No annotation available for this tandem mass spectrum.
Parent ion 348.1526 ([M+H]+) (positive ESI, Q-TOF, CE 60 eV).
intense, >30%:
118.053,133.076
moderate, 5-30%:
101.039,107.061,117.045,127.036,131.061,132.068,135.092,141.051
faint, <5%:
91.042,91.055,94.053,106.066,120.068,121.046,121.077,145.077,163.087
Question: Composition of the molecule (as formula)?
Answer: C18H19F2N3O2
Question: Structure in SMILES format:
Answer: O=C(CCc1cccc(F)c1F)NC1(c2ncccn2)CCOCC1
